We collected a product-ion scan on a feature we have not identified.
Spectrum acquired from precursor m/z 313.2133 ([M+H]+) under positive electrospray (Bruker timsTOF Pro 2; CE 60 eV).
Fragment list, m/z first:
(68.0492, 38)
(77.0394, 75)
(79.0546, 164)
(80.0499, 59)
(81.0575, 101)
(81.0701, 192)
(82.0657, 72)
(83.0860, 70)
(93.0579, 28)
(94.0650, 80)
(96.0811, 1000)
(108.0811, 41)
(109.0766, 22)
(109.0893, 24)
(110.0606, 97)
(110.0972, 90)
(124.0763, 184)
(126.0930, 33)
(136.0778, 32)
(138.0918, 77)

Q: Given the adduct [M+H]+, what is the neutral mass? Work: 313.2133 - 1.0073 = 312.2060 Da.
Considering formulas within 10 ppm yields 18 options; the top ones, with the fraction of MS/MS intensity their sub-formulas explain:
C17H24N6 -0.7 ppm, 83%
C16H28N2O4 +3.6 ppm, 97%
C14H25FN6O -4.4 ppm, 97%
C16H29ClN4 -6.6 ppm, 84%
Coverage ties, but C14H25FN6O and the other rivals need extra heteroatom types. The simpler C16H28N2O4 is right (+3.6 ppm; RDBE 4).
Major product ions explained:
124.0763 C7H10NO+, loss of C9H19NO3
96.0811 C6H10N+, loss of C10H19NO4
81.0701 C6H9+, loss of C10H20N2O4
81.0575 C5H7N+, loss of C11H22NO4
79.0546 C6H7+, loss of C10H22N2O4
Substructure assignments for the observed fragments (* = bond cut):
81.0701 *CC1CCCC1
Answer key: 2-{1-[2-(cyclopentylmethoxy)acetyl]-3-hydroxypiperidin-3-yl}-N-methylacetamide (C16H28N2O4); SMILES CNC(=O)CC1(O)CCCN(C(=O)COCC2CCCC2)C1
